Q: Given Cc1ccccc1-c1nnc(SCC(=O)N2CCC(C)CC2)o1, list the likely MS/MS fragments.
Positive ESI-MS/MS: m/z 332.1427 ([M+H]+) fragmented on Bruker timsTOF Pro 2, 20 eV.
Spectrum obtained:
s [>30%]:
100.1124 172.0797 173.0718 215.0856 233.0385 332.1431
m [5-30%]:
98.0968 117.0704 119.0494 126.0918 130.0688 140.1074 159.0559 161.0715 235.0356
w [<5%]:
217.0824
Ion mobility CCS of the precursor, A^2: 182.2
